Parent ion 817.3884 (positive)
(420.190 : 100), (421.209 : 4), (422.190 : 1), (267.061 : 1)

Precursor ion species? [2M+Na]+
Molecular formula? C22H27N3O4
Looking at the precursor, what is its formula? C44H54N6NaO8+
Key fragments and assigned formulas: 420.190 C22H27N3NaO4+
Instrument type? Bruker timsTOF Pro 2
Which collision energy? 40 eV
CCS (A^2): 272.9
